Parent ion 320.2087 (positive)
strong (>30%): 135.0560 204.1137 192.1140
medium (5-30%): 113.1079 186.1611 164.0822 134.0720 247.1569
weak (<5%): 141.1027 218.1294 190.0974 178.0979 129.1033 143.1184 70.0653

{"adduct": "[M+H]+", "formula": "C16H25N5O2", "precursor_ion": "C16H26N5O2+", "groups": "amide, tertiary amine, pyrazole", "smiles": "C1CCN(CC(=O)NCC)CCN1C(=O)c1n[nH]c2c1CCC2", "instrument": "Bruker timsTOF Pro 2", "collision_energy": "40 eV", "ccs": "179.8"}
